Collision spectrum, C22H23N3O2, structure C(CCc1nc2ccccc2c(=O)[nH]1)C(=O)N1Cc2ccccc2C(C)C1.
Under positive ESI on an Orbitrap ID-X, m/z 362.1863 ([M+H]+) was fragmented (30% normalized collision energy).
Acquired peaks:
215.082=1.00(C12H11N2O2+)  148.112=0.41(C10H14N+)
187.087=0.10(C11H11N2O+)  362.185=0.03(C22H24N3O2+)
173.071=0.02(C10H9N2O+)  202.123=0.02(C13H16NO+)
